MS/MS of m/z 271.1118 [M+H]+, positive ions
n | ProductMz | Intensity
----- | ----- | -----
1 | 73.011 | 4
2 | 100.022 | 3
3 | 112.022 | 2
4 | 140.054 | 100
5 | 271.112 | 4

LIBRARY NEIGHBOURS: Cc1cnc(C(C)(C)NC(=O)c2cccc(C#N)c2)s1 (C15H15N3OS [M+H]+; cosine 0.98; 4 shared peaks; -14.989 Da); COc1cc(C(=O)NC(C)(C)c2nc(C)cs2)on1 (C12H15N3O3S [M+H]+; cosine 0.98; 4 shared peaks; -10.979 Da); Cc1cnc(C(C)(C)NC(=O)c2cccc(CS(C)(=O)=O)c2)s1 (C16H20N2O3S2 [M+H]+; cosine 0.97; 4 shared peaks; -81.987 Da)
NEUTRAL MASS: 270.1038
CANDIDATE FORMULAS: C20H14O (+0.2 ppm), C12H18N2O3S (+2.6 ppm), C11H20ClFO4 (+4.1 ppm), C15H14F4 (+5.0 ppm), C13H19O4P (+9.0 ppm); 28 CHNOPSFCl formulas within 10 ppm
FORMULA: C12H18N2O3S
PRECURSOR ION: C12H19N2O3S+
FRAGMENTS: 140.054 C7H10NS+
SMILES: Cc1csc(C(C)(C)NC(=O)C2COCCO2)n1
INSTRUMENT: Bruker timsTOF Pro 2
COLLISION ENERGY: 20/40/60 eV combined
CCS: 162.1
